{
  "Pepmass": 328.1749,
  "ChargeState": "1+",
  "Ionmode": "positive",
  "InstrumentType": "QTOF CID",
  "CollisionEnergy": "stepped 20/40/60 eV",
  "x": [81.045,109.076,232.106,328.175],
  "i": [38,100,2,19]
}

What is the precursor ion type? [M+H]+
Q: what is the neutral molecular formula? C15H20F3N5
Which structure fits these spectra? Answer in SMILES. CCn1cc(CN2CCCC(c3ncc(C(F)(F)F)[nH]3)C2)cn1
Proper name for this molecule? 1-[(1-ethyl-1H-pyrazol-4-yl)methyl]-3-[5-(trifluoromethyl)-1H-imidazol-2-yl]piperidine
